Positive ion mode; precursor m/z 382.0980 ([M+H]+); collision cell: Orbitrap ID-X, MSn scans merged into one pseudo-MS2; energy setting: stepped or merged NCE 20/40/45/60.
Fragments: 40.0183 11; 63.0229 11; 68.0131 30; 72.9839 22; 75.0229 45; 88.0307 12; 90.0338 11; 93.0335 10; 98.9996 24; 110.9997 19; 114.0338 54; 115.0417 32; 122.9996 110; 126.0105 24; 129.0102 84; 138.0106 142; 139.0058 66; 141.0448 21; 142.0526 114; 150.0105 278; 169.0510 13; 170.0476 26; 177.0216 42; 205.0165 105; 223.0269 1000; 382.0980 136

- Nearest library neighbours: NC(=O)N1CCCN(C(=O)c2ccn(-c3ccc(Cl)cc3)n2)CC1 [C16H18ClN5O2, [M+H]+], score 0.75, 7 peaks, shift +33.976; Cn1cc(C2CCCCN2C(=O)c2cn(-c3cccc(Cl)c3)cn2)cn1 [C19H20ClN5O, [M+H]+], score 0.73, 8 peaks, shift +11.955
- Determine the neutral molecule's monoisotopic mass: 381.0914
- Candidate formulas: C17H20ClN3O3S (-1.7 ppm), C16H9F2N9O (+2.4 ppm), C17H23Cl2F2NS (+2.9 ppm), C9H19Cl2F2N7O3 (+3.3 ppm); 75 CHNOPSFCl formulas within 5 ppm
- Formula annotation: C17H20ClN3O3S
- What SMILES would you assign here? CS(=O)(=O)CC1CCN(C(=O)c2cn(-c3cccc(Cl)c3)cn2)CC1
